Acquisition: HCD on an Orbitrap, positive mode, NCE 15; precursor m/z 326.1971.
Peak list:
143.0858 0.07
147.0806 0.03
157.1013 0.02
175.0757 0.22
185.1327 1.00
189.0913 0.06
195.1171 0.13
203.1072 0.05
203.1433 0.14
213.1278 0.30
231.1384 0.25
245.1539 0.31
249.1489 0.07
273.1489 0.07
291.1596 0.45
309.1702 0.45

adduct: [M+NH4]+
neutral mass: 308.1624
precursor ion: C17H28NO5+
fragments: 309.1702 C17H25O5+, 291.1596 C17H23O4+, 245.1539 C16H21O2+, 213.1278 C15H17O+, 185.1327 C14H17+
formula: C17H24O5
class: Terpene lactones
np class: Terpenoids; Sesquiterpenoids
name: Inulicin
smiles: C=C1C(=O)OC2CC(C)=C(C(C)CCCOC(C)=O)C(O)C12
main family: Asteraceae
